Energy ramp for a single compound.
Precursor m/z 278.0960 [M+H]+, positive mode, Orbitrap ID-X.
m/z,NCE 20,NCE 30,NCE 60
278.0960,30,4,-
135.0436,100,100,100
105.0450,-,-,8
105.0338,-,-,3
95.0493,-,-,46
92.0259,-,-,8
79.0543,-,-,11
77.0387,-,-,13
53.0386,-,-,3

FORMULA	C13H15N3O2S
SMILES	CCCc1nnc(NC(=O)c2ccccc2OC)s1
